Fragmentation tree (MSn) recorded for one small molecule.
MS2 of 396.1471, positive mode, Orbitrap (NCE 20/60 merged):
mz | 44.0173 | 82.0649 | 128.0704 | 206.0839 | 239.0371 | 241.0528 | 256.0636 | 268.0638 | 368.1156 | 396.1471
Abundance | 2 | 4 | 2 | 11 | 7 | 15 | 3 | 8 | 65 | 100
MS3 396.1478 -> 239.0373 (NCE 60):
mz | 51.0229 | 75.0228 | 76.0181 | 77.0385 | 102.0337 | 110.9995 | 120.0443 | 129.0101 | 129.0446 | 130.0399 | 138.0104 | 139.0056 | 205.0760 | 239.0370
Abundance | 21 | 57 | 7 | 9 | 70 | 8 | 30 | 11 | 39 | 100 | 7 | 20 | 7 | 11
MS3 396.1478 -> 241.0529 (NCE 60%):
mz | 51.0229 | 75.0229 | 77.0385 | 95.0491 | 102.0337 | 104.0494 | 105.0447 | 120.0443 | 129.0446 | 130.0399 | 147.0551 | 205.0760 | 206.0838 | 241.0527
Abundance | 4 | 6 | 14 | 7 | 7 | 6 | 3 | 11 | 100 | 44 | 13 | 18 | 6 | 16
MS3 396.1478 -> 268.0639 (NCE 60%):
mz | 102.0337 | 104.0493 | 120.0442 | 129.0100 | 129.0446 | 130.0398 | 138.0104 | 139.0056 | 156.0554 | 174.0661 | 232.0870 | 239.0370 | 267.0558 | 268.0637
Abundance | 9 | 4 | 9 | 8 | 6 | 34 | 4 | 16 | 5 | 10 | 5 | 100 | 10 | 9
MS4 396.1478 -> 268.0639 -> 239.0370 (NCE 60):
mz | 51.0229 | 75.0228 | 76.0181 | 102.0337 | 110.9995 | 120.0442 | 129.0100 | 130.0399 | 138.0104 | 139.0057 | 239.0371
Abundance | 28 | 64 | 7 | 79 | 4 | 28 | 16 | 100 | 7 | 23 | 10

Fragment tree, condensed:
C22H23ClN3O2+ -(C8H15NO2)-> C14H8ClN2+
C22H23ClN3O2+ -(C8H13NO2)-> C14H10ClN2+
C22H23ClN3O2+ -(C7H12O2)-> C15H11ClN3+ -(CH3N)-> C14H8ClN2+
Adduct	[M+H]+
Formula	C22H22ClN3O2
Smiles	c1cc(Cl)ccc1-c1nc(N2CCC(C(=O)OCC)CC2)c2ccccc2n1
